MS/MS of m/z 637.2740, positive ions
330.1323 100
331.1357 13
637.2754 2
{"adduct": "[2M+Na]+", "formula": "C16H21NO5", "fragments": "330.1323 C16H21NNaO5+", "instrument": "Bruker timsTOF Pro 2", "collision_energy": "20 eV", "ccs": "239.8"}
